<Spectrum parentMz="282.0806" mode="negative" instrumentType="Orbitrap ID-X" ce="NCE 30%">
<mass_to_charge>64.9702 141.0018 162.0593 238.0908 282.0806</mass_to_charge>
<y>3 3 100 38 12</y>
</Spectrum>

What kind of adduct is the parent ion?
[M-H]-
Write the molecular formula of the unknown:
C13H17NO4S
Determine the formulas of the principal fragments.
238.0908 C12H16NO2S-; 162.0593 C6H12NO2S-
Mass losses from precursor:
CO2 (carbon dioxide) to 238.0908
Candidate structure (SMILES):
O=C(O)c1cccc(S(=O)(=O)N2CCCCCC2)c1
